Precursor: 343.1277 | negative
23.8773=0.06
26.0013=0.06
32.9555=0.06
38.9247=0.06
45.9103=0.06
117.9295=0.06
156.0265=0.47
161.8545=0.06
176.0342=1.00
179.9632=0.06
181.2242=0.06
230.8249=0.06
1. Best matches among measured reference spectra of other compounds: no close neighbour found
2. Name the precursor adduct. [M-H]-
3. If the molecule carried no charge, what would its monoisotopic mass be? 344.1348
4. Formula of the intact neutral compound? C16H19F3N2O3
5. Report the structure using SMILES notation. O=C(NC1CCOC12CCCC2)c1ccnc(OCC(F)(F)F)c1
6. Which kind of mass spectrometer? Bruker timsTOF Pro 2
7. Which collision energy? 40 eV
8. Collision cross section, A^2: 188.9
